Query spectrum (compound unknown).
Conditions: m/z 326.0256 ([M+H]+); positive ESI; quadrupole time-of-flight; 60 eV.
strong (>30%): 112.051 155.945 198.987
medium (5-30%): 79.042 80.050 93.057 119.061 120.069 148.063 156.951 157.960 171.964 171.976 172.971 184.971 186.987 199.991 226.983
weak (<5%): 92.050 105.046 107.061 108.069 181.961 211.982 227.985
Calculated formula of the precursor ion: C11H13BrN5O2+
Which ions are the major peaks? 226.983 C8H8BrN2O+; 198.987 C7H8BrN2+; 186.987 C6H8BrN2+; 157.960 C5H5BrN+; 155.945 C5H3BrN+; 120.069 C7H8N2+; 119.061 C7H7N2+; 112.051 C4H6N3O+
The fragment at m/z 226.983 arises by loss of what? C3H5N3O
What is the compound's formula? C11H12BrN5O2
Which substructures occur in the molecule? amide, pyridine, aryl bromide
Enter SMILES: C(C(=O)N(C)c1cc(Br)ccn1)n1ncn(C)c1=O
Structure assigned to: N-(4-bromopyridin-2-yl)-N-methyl-2-(4-methyl-5-oxo-4,5-dihydro-1H-1,2,4-triazol-1-yl)acetamide
